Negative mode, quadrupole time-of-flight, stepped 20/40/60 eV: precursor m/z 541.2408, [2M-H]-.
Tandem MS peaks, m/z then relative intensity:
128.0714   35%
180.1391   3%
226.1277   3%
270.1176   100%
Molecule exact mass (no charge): 271.1242
Formula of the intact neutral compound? C13H21NO3S
Unsaturation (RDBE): 4
Candidate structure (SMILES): O=C(O)C1CCCCN1C(=O)CC1CCSCC1
